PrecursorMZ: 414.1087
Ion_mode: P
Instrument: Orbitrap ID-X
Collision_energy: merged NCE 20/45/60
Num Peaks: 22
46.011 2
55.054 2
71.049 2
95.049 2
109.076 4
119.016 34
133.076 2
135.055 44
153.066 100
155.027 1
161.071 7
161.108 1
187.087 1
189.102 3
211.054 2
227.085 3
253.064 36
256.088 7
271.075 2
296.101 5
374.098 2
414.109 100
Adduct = [M+H]+
Neutral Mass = 413.1021
Formula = C18H18F3N3O3S
Rdbe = 10
Groups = amide; benzene ring; pyrazole; trifluoromethyl
Smiles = O=C(Nc1ccccc1C(F)(F)F)c1c2c(nn1C1CCS(=O)(=O)C1)CCC2
